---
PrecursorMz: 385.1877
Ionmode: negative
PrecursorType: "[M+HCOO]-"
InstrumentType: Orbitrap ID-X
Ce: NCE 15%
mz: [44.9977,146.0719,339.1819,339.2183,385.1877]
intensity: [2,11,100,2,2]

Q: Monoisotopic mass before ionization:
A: 340.1899
Q: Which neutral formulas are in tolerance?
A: C11H28N6O4S (+0.7 ppm), C14H25ClN8 (+1.3 ppm), C19H24N4O2 (-1.3 ppm), C14H24F4N4O (+2.6 ppm), C16H30F2O3S (+3.3 ppm); 19 CHNOPSFCl formulas within 5 ppm
Q: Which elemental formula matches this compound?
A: C19H24N4O2
Q: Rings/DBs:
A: 10
Q: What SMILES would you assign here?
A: c1c(NC(=O)NC2C3CCOC3C23CCCC3)cn2ccnc2c1C
